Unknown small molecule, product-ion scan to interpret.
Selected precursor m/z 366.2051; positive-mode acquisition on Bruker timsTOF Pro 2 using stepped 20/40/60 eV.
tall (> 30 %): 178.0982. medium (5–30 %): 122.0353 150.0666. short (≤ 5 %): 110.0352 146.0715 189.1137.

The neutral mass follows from [M+H]+ as 366.2051 - 1.0073 = 365.1978 Da.
Accurate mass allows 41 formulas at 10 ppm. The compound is C19H23N7O (+3.9 ppm, 12 rings plus double bonds).
Diagnostic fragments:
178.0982 C9H12N3O+, loss of C10H12N4
150.0666 C7H8N3O+, loss of C12H16N4
Substructure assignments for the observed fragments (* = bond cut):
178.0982 *C(=O)Nc1cc(C2CC2)n(CC)n1
150.0666 *C(=O)Nc1cc(C2CC2)n(*)n1
Structure: CCn1nc(NC(=O)N2CCN(c3ccc(C#N)cn3)CC2)cc1C1CC1 (C19H23N7O).
Exact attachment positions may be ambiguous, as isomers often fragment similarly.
